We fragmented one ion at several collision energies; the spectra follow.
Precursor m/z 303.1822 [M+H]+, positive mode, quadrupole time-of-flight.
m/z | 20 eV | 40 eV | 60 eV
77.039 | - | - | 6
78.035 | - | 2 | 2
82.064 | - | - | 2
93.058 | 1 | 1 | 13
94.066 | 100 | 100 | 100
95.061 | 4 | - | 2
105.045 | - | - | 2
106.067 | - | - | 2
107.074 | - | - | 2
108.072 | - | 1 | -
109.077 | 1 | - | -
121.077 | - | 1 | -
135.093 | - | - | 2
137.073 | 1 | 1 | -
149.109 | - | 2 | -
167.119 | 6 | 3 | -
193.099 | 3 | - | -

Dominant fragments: 94.066 C6H8N+, 93.058 C6H7N+
Top-ranked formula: C16H22N4O2
What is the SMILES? Cn1cc(C2OCCCC2C(=O)NCc2cccn2C)cn1
Which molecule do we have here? (2R,3R)-2-(1-methyl-1H-pyrazol-4-yl)-N-[(1-methyl-1H-pyrrol-2-yl)methyl]oxane-3-carboxamide
